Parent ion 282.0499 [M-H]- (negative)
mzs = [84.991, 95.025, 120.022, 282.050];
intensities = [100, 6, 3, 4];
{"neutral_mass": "283.0569", "formula": "C12H8F3N3O2", "smiles": "O=C(Nc1ncccn1)c1ccc(OC(F)(F)F)cc1", "instrument": "Bruker timsTOF Pro 2", "collision_energy": "40 eV", "ccs": "159.5"}
